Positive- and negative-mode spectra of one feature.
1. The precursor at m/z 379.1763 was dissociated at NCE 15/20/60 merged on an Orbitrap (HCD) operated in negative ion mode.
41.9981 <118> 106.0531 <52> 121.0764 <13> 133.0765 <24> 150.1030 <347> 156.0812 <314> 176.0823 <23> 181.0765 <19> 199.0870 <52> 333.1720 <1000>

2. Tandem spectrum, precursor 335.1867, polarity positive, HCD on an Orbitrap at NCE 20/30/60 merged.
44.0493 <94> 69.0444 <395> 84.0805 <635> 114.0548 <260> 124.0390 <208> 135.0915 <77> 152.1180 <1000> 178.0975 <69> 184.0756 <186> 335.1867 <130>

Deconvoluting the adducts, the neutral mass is 334.1781 from 379.1763 as [M+HCOO]-; 334.1794 from 335.1867 as [M+H]+.
What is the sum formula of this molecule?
C20H22N4O
Major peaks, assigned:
from the [M+H]+ precursor, 184.0756 C12H10NO+; 152.1180 C8H14N3+; 84.0805 C5H10N+; 69.0444 C3H5N2+; 44.0493 C2H6N+
Any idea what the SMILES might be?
O=C(c1ccc(Cc2ccccc2)[nH]1)N1CCCCC1c1ncc[nH]1
